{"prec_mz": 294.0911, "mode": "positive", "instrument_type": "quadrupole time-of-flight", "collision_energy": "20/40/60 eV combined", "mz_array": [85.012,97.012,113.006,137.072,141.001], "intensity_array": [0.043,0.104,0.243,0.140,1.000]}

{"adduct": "[M+H]+", "fragments": "141.001 C6H5O2S+; 137.072 C7H9N2O+; 113.006 C5H5OS+; 97.012 C5H5S+; 85.012 C4H5S+", "formula": "C13H15N3O3S", "rdbe": "8", "groups": "carboxylic acid, amide, thiophene, pyrazole", "smiles": "CCCc1cc(C(=O)NCc2ccc(C(=O)O)s2)[nH]n1"}
